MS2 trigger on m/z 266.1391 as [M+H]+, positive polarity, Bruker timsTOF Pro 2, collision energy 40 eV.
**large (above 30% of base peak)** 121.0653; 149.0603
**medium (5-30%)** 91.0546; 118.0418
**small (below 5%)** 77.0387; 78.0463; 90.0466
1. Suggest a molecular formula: C14H19NO4
2. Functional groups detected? ester, amide, methoxy, benzene ring
3. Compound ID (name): methyl 4-[(2-ethoxy-N-methylacetamido)methyl]benzoate
4. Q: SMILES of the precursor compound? CCOCC(=O)N(C)Cc1ccc(C(=O)OC)cc1
